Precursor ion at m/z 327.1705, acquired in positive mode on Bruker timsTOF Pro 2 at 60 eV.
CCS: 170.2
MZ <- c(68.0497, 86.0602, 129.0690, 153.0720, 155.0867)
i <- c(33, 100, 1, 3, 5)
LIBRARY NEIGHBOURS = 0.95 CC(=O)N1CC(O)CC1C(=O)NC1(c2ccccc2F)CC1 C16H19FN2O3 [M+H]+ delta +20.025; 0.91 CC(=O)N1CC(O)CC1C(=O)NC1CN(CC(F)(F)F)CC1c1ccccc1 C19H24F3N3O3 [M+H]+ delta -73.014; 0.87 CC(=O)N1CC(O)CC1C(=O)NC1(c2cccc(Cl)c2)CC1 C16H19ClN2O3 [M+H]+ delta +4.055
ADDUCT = [M+H]+
FORMULA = C19H22N2O3
NAME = (2R,4S)-1-acetyl-4-hydroxy-N-[2-(naphthalen-1-yl)ethyl]pyrrolidine-2-carboxamide
SMILES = CC(=O)N1CC(O)CC1C(=O)NCCc1cccc2ccccc12
